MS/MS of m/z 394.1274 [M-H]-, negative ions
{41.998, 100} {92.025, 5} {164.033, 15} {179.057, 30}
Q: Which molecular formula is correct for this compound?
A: C18H17N7O4
Q: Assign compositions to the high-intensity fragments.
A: 179.057 C7H7N4O2-, 41.998 CNO-
Q: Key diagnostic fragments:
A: 41.998 = cyanate
Q: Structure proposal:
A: Cn1ccnc1C1(CNC(=O)c2ccc(-n3cc[nH]c3=O)cc2)NC(=O)NC1=O
Q: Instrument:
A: Orbitrap ID-X
Q: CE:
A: NCE 60%
